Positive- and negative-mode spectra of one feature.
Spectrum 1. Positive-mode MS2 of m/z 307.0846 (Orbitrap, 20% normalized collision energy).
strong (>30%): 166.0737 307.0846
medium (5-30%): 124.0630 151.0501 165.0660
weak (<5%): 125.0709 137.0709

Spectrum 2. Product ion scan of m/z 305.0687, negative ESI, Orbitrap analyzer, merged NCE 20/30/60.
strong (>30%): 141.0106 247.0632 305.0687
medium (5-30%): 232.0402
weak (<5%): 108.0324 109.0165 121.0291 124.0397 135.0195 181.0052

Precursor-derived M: 306.0773 from 307.0846 as [M+H]+, 306.0760 from 305.0687 as [M-H]-.
1. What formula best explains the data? C15H15ClN2O3
2. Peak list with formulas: from the [M+H]+ precursor, 166.0737 C8H10N2O2+; 165.0660 C8H9N2O2+; 151.0501 C7H7N2O2+; 124.0630 C6H8N2O+
3. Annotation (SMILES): COc1ccc(NC(=O)COc2ccc(Cl)cc2C)cn1
4. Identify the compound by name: 2-(4-chloro-2-methylphenoxy)-N-(6-methoxy-3-pyridinyl)acetamide
